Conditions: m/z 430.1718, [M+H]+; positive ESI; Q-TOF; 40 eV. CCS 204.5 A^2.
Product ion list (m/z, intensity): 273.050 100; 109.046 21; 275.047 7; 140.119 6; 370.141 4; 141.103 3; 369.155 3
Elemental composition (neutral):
C21H24FN5O2S
Assigned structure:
Cc1nn(Cc2ccc(F)cc2)c2sc(C(=O)N3CCCCC3CNC(N)=O)cc12
